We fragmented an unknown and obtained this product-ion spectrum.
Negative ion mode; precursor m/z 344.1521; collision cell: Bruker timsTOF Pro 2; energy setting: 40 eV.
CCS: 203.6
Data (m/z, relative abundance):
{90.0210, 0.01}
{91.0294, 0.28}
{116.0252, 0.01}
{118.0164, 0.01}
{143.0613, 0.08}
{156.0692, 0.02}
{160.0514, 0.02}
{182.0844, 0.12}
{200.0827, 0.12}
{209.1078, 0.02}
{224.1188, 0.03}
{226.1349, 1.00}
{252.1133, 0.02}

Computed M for [M-H]-: 344.1521 + 1.0073 = 345.1594
Entry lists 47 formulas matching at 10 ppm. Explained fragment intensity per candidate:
C12H21ClFN9 +0.4 ppm, 82%
C20H19N5O +1.2 ppm, 82%
C17H20FN5O2 -2.1 ppm, 82%
C18H24N3O2P -3.6 ppm, 82%
Rather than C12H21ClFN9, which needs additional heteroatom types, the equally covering C20H19N5O is selected (+1.2 ppm, RDBE 14).
Major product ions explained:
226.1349 C14H16N3-, loss of C6H2N2O
200.0827 C11H10N3O-, loss of C9H8N2
182.0844 C12H10N2-, loss of C8H8N3O
143.0613 C9H7N2-, loss of C11H11N3O
91.0294 C5H3N2-, loss of C15H15N3O
Fragment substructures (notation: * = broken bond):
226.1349 *N1CCCCC1c1nc(-c2ccccc2)c[nH]1
200.0827 *C1CCCCN1C(=O)c1c[nH]c(C#N)c1
182.0844 *CCC(*)c1nc(-c2ccccc2)c[nH]1
143.0613 *c1nc(-c2ccccc2)c[nH]1
Candidate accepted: N#Cc1cc(C(=O)N2CCCCC2c2nc(-c3ccccc3)c[nH]2)c[nH]1, C20H19N5O.
